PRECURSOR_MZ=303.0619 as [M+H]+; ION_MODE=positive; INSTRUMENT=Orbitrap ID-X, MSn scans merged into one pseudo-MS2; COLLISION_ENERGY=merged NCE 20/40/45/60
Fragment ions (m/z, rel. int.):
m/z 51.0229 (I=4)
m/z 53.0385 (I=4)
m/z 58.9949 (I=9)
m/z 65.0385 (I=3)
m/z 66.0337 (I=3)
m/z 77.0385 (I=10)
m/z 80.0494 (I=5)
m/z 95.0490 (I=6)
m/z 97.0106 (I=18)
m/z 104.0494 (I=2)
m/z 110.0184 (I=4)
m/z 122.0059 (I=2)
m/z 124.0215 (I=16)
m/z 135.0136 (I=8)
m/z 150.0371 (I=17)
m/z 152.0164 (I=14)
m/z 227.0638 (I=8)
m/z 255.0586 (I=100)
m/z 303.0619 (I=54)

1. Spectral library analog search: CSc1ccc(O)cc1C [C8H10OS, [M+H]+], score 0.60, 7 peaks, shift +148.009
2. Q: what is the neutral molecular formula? C15H14N2OS2
3. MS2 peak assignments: 255.0586 C14H11N2OS+; 227.0638 C13H11N2S+; 77.0385 C6H5+
